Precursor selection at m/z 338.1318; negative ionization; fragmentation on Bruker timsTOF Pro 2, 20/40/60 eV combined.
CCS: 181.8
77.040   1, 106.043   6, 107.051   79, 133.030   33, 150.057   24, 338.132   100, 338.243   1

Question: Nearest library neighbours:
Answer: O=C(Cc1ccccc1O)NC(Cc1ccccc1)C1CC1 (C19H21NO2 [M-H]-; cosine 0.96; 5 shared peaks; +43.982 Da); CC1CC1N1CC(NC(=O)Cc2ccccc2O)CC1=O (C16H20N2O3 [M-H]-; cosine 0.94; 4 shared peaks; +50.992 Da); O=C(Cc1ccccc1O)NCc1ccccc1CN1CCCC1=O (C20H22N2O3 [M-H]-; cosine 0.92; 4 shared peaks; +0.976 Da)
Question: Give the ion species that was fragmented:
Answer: [M-H]-
Question: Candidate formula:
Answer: C19H18FN3O2
Question: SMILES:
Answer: O=C(Cc1ccccc1O)NCCc1ccn(-c2ccc(F)cc2)n1
